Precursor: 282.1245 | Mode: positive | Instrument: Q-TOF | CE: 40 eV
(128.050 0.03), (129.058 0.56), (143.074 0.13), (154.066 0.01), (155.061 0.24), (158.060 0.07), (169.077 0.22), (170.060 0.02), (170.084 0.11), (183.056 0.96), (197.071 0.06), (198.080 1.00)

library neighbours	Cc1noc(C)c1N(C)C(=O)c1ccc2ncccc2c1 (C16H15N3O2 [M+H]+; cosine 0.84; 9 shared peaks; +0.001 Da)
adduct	[M+H]+
formula	C16H15N3O2
fragments	183.056 C11H7N2O+; 169.077 C11H9N2+; 158.060 C10H8NO+; 155.061 C10H7N2+; 129.058 C9H7N+
smiles	Cc1noc(C)c1N(C)C(=O)c1cccc2ncccc12
